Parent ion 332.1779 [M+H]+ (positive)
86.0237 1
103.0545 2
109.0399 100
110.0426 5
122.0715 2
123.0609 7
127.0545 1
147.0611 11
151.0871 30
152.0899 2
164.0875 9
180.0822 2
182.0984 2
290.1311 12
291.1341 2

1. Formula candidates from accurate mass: C15H23F2N3O3 (-0.4 ppm), C11H22FN9S (+1.0 ppm), C18H22FN3O2 (+3.1 ppm), C10H27ClFN7S (-4.5 ppm); 36 CHNOPSFCl formulas within 10 ppm
2. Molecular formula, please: C18H22FN3O2
3. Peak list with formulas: 290.1311 C15H17FN3O2+; 164.0875 C10H11FN+; 151.0871 C8H11N2O+; 147.0611 C10H8F+; 109.0399 C5H5N2O+
4. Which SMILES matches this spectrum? c1(C(=O)N2CC(O)CC2c2cccc(F)c2)cnn(C(C)C)c1C
5. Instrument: Bruker timsTOF Pro 2
6. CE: 40 eV
7. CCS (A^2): 177.3
